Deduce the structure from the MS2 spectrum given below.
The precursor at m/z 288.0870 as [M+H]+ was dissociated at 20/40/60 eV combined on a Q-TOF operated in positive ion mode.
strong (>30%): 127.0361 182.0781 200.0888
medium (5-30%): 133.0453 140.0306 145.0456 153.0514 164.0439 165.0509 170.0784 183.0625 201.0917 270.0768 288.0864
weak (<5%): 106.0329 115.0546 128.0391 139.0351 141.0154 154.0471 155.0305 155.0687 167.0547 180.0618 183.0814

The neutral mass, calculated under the [M+H]+ assumption, is 288.0870 - 1.0073 = 287.0797 Da.
Accurate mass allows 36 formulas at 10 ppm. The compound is C13H15F2NO2S (+2.0 ppm, 6 rings plus double bonds).
Sub-formulas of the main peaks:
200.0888 C10H12F2NO+, loss of C3H4OS
183.0625 C10H9F2O+, loss of C3H7NOS
182.0781 C10H10F2N+, loss of C3H6O2S
170.0784 C9H10F2N+, loss of C4H6O2S
165.0509 C10H7F2+, loss of C3H9NO2S
153.0514 C9H7F2+, loss of C4H9NO2S
127.0361 C7H5F2+, loss of C6H11NO2S
In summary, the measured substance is CSCC(=O)NC1CCOC1c1ccc(F)c(F)c1, of composition C13H15F2NO2S.
